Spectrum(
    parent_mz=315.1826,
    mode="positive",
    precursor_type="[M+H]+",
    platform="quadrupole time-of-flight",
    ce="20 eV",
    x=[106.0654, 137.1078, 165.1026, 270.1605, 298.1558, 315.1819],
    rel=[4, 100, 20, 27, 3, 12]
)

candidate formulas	C14H23FN4O3 (-0.3 ppm), C17H22N4O2 (+3.3 ppm), C9H27ClN8S (-4.7 ppm), C9H26N6O4S (+5.4 ppm), C12H20F2N8 (-8.2 ppm); 27 CHNOPSFCl formulas within 10 ppm
formula	C17H22N4O2
fragments	298.1558 C17H20N3O2+; 270.1605 C16H20N3O+; 165.1026 C9H13N2O+; 137.1078 C8H13N2+; 106.0654 C7H8N+
smiles	Cc1nn(C)c(C)c1C(C)C(=O)NC(C(N)=O)c1ccccc1
